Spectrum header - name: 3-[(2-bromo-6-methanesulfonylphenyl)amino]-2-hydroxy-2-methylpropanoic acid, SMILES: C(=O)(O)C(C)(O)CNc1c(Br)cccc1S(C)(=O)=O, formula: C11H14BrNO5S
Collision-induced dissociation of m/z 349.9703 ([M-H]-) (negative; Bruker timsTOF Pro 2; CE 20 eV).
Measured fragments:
78.9181	9
226.0530	7
247.9382	100
270.0456	6
349.9702	65
